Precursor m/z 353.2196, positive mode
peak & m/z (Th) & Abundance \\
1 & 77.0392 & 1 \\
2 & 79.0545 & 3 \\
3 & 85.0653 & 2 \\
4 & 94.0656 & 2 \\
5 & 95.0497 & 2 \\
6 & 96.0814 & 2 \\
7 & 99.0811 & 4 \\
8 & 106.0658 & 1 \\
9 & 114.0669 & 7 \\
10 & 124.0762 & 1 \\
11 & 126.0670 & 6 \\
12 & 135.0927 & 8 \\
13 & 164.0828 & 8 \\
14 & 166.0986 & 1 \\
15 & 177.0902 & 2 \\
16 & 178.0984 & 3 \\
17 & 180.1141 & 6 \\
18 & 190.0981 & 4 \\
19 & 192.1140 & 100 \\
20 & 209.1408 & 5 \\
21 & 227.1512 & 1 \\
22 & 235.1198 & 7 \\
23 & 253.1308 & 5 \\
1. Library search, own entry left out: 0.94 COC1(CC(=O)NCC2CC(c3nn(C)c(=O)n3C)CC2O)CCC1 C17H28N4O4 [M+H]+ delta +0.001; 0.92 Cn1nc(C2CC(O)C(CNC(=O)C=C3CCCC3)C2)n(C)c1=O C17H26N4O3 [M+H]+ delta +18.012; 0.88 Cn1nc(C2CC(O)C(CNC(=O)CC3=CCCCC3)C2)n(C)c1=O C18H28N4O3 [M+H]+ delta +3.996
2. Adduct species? [M+H]+
3. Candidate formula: C17H28N4O4
4. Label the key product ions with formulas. 253.1308 C11H17N4O3+, 235.1198 C11H15N4O2+, 209.1408 C10H17N4O+, 192.1140 C10H14N3O+, 180.1141 C9H14N3O+, 164.0828 C8H10N3O+, 126.0670 C5H8N3O+, 114.0669 C4H8N3O+
5. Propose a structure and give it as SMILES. OC1CC(c2nn(C)c(=O)n2C)CC1CNC(=O)CC1(COC)CC1
6. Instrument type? Bruker timsTOF Pro 2
7. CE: 40 eV
8. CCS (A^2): 195.1
